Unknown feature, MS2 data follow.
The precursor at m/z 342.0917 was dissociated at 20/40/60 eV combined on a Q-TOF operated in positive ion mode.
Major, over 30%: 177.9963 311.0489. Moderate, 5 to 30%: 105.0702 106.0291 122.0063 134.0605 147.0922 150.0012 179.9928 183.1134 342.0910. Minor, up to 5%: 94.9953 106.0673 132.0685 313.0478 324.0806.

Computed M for [M+H]+: 342.0917 - 1.0073 = 341.0844
Accurate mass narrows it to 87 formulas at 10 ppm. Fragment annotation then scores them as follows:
C11H14F3N3O6 +2.8 ppm, 92%
C17H15N3O3S +3.0 ppm, 95%
C7H19ClF2N5O4P +3.8 ppm, 73%
Final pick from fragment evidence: C17H15N3O3S, at +3.0 ppm, RDBE 12.
So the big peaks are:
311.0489 C16H11N2O3S+, loss of methylamine (CH5N)
177.9963 C8H4NO2S+, loss of C9H12N2O
150.0012 C7H4NOS+, loss of C10H12N2O2
147.0922 C9H11N2+, loss of C8H5NO3S
134.0605 C8H8NO+, loss of C9H8N2O2S
Suggested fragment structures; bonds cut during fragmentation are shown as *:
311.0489 *C(=O)c1ccc(C)c(NC(=O)c2csc(-c3ccoc3)n2)c1
177.9963 *C(=O)c1csc(-c2ccoc2)n1
150.0012 *c1csc(-c2ccoc2)n1
Formula C17H15N3O3S - structure CNC(=O)c1ccc(C)c(NC(=O)c2csc(-c3ccoc3)n2)c1.
